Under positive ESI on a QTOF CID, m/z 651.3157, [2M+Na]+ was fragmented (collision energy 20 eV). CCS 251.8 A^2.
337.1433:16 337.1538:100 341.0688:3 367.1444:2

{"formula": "C18H22N2O3"}
